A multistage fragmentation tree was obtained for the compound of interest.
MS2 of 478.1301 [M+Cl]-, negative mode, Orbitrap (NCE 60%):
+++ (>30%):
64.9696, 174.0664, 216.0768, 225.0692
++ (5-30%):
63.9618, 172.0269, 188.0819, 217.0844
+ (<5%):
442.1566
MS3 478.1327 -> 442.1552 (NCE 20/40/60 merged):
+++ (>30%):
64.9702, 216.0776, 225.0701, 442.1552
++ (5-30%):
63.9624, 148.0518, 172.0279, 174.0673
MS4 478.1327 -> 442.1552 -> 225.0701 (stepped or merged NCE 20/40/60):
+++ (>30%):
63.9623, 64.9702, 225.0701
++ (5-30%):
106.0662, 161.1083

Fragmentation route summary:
C21H25ClN5O4S- -(ClH)-> C21H24N5O4S- -(C11H11N3O2)-> C10H13N2O2S-
1. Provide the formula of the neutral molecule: C21H25N5O4S
2. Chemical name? N,N-DIMETHYL-5-{5-METHYL-4-[(4-PHENYLPIPERAZIN-1-YL)SULFONYL]FURAN-2-YL}-1H-PYRAZOLE-4-CARBOXAMIDE
3. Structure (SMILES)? N1(S(=O)(=O)c2cc(-c3[nH]ncc3C(=O)N(C)C)oc2C)CCN(c2ccccc2)CC1
